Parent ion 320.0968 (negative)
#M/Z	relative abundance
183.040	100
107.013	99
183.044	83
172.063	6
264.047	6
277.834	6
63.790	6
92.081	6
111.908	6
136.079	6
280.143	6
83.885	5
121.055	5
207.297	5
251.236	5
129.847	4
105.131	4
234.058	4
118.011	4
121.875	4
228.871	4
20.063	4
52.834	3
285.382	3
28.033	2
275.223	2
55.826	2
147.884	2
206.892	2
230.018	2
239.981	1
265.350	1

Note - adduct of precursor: [M-H]-. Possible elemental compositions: C15H17FN3O2P (-0.5 ppm), C14H13F2N5O2 (+1.1 ppm), C14H21F2NOS2 (+2.5 ppm); 51 CHNOPSFCl formulas within 10 ppm. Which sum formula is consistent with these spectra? C14H13F2N5O2. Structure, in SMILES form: CC(O)(Cn1cnc2c(nnn2-c2ccccc2)c1=O)C(F)F. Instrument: Bruker timsTOF Pro 2. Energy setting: 60 eV. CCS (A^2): 181.7.
